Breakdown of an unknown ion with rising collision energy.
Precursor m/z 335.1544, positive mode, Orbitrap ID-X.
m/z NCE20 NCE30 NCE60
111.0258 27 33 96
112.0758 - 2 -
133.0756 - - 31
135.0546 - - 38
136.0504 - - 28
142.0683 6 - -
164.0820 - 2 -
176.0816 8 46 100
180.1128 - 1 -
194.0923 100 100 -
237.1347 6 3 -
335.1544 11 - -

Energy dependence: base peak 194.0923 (C9H12N3O2+) at low CE -> 176.0816 (C9H10N3O+) at high CE.
{"adduct": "[M+H]+", "fragments": "194.0923 C9H12N3O2+; 176.0816 C9H10N3O+; 136.0504 C6H6N3O+; 135.0546 C7H7N2O+; 133.0756 C8H9N2+; 111.0258 C6H7S+", "formula": "C16H22N4O2S", "smiles": "Cc1ccc(CN(C)C(=O)Nc2cc(C3CCCO3)nn2C)s1", "name": "3-methyl-1-[1-methyl-3-(oxolan-2-yl)-1H-pyrazol-5-yl]-3-[(5-methylthiophen-2-yl)methyl]urea"}
